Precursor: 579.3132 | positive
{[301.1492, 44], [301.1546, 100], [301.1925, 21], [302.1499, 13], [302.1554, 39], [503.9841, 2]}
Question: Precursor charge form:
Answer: [2M+Na]+
Question: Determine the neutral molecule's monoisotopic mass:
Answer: 278.1630
Question: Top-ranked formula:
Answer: C15H22N2O3
Question: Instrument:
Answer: Bruker timsTOF Pro 2
Question: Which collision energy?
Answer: 40 eV
